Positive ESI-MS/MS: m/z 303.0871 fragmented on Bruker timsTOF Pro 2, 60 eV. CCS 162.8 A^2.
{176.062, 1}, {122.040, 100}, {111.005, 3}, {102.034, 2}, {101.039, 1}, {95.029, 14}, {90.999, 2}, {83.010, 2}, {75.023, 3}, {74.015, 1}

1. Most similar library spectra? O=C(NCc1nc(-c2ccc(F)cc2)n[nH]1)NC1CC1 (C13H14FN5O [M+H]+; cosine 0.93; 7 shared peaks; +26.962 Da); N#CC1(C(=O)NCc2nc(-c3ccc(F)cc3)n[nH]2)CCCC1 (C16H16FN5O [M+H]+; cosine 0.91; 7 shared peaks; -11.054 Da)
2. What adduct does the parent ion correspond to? [M+H]+
3. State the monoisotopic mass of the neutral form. 302.0791
4. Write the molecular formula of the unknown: C12H10F4N4O
5. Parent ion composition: C12H11F4N4O+
6. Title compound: 3,3,3-trifluoro-N-{[3-(4-fluorophenyl)-1H-1,2,4-triazol-5-yl]methyl}propanamide
7. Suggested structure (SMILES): O=C(CC(F)(F)F)NCc1nc(-c2ccc(F)cc2)n[nH]1
